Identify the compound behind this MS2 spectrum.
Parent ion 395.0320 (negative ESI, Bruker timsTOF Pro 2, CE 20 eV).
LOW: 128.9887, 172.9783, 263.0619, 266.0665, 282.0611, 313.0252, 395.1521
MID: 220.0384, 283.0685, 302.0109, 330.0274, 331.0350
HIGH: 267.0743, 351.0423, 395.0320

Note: [M-H]- assumed; M = 395.0320 + 1.0073 = 396.0393 Da.
Within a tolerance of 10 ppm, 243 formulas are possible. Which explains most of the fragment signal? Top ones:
C12H17N2O9PS +0.1 ppm, 100%
C17H11F3N2O4S +0.3 ppm, 100%
C13H17ClN2O8S -0.3 ppm, 100%
C12H19Cl2FO9 +0.7 ppm, 100%
C15H8N8O4S +0.9 ppm, 100%
Fragment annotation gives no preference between C17H11F3N2O4S and C12H19Cl2FO9; C17H11F3N2O4S is the formula (+0.3 ppm, RDBE 12).
Major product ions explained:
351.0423 C16H10F3N2O2S-, loss of carbon dioxide (CO2)
331.0350 C16H9F2N2O2S-, loss of CHFO2
313.0252 C16H7F2N2OS-, loss of CH3FO3
220.0384 C12H5F3N-, loss of C5H5NO4S
Structure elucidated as O=C(O)c1cc(S(=O)(=O)Nc2ccccc2-c2cc(F)c(F)c(F)c2)c[nH]1; its formula is C17H11F3N2O4S.
